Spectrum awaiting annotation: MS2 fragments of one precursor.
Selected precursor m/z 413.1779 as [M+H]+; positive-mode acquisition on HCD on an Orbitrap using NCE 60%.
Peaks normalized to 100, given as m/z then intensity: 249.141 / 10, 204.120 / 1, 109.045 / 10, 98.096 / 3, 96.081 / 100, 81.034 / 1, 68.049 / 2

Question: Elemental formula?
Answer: C22H22F2N4O2
Question: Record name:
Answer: 2-{2-[3-(4-FLUOROPHENYL)-1,2,4-OXADIAZOL-5-YL]PIPERIDIN-1-YL}-N-[(4-FLUOROPHENYL)METHYL]ACETAMIDE
Question: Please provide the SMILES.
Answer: O=C(CN1CCCCC1c1nc(-c2ccc(F)cc2)no1)NCc1ccc(F)cc1
